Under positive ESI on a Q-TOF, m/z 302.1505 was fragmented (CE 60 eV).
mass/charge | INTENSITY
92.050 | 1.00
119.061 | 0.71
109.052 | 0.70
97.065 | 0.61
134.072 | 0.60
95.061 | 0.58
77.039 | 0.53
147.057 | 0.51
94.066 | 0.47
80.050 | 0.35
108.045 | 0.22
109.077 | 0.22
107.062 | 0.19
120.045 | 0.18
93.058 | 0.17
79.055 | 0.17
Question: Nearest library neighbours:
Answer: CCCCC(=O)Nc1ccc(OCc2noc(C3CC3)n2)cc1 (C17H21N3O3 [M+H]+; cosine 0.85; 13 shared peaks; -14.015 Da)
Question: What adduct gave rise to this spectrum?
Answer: [M+H]+
Question: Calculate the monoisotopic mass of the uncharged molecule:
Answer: 301.1426
Question: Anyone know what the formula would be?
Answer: C16H19N3O3
Question: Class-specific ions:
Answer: 77.039 = phenyl
Question: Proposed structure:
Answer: Cc1nc(COc2ccc(NC(=O)C3CC3(C)C)cc2)no1
